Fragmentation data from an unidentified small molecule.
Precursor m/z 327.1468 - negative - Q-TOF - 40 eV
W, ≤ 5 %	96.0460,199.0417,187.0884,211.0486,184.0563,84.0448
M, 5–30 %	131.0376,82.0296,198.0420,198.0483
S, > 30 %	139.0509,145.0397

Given [M-H]-, one obtains M = 327.1468 + 1.0073 = 328.1541 Da.
Candidates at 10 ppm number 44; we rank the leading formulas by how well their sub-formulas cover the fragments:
C17H20N4O3 +1.6 ppm, 95%
C13H24F3N2O2P +4.0 ppm, 94%
C12H20F4N4O2 +5.6 ppm, 94%
C14H24N4O3S -8.6 ppm, 94%
C10H17FN10O2 +6.3 ppm, 93%
Scoring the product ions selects C17H20N4O3 (mass error +1.6 ppm, RDBE 10).
Can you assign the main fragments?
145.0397 C8H5N2O-, loss of C9H14N2O2
139.0509 C6H7N2O2-, loss of C11H12N2O
82.0296 C4H4NO-, loss of C13H15N3O2
Candidate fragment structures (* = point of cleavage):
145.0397 *CNc1ccccc1C(=O)N*
139.0509 *c1cc(=O)n(C)c(=O)n1C
82.0296 *C(=O)NC1CC1
Answer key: N-cyclopropyl-2-{[(1,3-dimethyl-2,6-dioxo-1,2,3,6-tetrahydropyrimidin-4-yl)methyl]amino}benzamide (C17H20N4O3); SMILES Cn1c(CNc2ccccc2C(=O)NC2CC2)cc(=O)n(C)c1=O
